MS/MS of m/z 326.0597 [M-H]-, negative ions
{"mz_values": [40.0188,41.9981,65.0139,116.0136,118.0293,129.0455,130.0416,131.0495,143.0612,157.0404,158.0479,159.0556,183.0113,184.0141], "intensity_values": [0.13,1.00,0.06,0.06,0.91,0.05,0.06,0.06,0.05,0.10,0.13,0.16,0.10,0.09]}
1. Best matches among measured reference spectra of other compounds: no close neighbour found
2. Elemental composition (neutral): C16H13N3O3S
3. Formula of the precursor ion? C16H12N3O3S-
4. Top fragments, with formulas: 159.0556 C9H7N2O-, 158.0479 C9H6N2O-, 157.0404 C9H5N2O-, 143.0612 C9H7N2-, 129.0455 C8H5N2-, 65.0139 C3HN2-, 41.9981 CNO-, 40.0188 C2H2N-
5. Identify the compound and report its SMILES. O=C(NCc1ccsc1)c1cc(-c2ccc3c(c2)OCO3)n[nH]1
6. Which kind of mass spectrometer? Orbitrap ID-X
7. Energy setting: NCE 60
